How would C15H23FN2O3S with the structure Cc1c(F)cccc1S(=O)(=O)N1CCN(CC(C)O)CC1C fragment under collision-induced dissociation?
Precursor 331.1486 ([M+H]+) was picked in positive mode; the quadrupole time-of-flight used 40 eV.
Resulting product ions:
MAJOR: 113.108 [C6H13N2+]. MODERATE: 102.092 [C5H12NO+], 98.084 [C5H10N2+], 84.081 [C5H10N+]. MINOR: 127.123 [C7H15N2+], 111.092 [C6H11N2+], 109.045 [C7H6F+], 72.081 [C4H10N+], 70.066 [C4H8N+].
